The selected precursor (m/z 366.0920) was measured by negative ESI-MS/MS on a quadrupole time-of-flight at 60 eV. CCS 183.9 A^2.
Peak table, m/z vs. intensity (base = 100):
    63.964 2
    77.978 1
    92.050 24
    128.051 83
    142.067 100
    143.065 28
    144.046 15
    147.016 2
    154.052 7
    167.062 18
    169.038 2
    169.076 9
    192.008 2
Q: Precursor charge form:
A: [M-H]-
Q: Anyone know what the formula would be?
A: C19H17N3O3S
Q: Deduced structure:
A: O=C1C(NS(=O)(=O)c2cccc3cnccc23)CCN1c1ccccc1
